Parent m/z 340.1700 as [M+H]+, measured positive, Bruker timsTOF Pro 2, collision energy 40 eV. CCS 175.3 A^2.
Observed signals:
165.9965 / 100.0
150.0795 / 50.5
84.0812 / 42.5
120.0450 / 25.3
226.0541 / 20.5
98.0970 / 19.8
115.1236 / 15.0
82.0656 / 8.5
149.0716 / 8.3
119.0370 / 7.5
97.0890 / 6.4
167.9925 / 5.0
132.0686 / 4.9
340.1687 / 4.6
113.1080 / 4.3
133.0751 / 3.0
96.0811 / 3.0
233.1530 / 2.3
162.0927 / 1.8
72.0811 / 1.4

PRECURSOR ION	C16H26N3O3S+
FRAGMENTS	226.0541 C10H12NO3S+; 165.9965 C7H4NO2S+; 150.0795 C8H10N2O+; 120.0450 C7H6NO+; 115.1236 C6H15N2+; 98.0970 C6H12N+; 84.0812 C5H10N+; 82.0656 C5H8N+
FORMULA	C16H25N3O3S
GROUPS	amide, secondary amine, aniline nitrogen, sulfonamide, benzene ring, piperidine
SMILES	CCCS(=O)(=O)Nc1ccccc1C(=O)NCC1CCCNC1
